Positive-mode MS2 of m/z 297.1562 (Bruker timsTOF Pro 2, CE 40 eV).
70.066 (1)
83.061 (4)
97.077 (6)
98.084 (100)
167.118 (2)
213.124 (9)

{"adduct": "[M+H]+", "formula": "C13H20N4O4", "groups": "carboxylic acid; tertiary amine; piperazine", "smiles": "Cc1noc(CN2CCN(C3(C(=O)O)CCOC3)CC2)n1"}
